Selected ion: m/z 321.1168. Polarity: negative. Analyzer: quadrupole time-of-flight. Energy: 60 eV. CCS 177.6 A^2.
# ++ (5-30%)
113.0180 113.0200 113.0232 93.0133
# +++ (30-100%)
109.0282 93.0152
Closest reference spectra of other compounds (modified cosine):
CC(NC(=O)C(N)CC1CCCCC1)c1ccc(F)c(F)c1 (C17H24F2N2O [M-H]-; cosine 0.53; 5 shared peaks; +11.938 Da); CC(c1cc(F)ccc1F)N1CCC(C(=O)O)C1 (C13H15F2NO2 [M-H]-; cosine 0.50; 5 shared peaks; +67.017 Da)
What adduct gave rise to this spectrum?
[M-H]-
Suggest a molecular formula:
C15H16F2N4O2
SMILES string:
COc1cc(NC(=O)N(C)C(C)c2ccc(F)c(F)c2)ncn1
